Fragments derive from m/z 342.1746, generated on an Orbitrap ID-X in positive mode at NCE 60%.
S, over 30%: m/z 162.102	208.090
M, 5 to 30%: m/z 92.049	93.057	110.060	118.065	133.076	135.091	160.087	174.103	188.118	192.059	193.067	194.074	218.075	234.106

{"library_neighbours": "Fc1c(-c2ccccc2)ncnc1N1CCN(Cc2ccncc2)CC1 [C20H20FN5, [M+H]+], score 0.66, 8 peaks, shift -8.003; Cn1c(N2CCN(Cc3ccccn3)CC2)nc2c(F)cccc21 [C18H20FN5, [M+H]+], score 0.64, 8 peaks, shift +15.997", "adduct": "[M+H]+", "neutral_mass": "341.1674", "formula": "C18H23N5S", "fragments": "208.090 C10H14N3S+, 192.059 C9H10N3S+, 162.102 C9H12N3+", "smiles": "N1(Cc2ccccn2)CCN(c2cc(C3CC3)nc(SC)n2)CC1"}
